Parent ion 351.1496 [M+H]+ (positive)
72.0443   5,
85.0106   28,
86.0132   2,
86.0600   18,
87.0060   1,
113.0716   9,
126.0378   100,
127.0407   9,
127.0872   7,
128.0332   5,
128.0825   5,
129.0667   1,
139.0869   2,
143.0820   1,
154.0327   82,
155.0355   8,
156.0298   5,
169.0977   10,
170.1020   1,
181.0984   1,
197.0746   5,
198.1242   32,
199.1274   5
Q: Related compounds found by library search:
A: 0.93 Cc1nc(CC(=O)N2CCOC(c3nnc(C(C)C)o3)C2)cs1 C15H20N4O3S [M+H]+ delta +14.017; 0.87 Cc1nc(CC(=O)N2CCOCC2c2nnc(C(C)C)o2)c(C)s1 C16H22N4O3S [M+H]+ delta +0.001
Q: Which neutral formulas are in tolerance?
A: C16H22N4O3S (+3.0 ppm), C12H22N4O8 (-4.1 ppm), C19H18F4N2 (+4.9 ppm); 70 CHNOPSFCl formulas within 10 ppm
Q: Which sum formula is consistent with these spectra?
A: C16H22N4O3S
Q: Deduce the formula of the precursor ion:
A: C16H23N4O3S+
Q: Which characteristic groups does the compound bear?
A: amide, morpholine, thiazole
Q: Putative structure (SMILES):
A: Cc1nc(CC(=O)N2CCOC(c3nnc(C(C)C)o3)C2)c(C)s1
Q: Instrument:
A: Bruker timsTOF Pro 2
Q: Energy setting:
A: 40 eV
Q: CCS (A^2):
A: 178.4
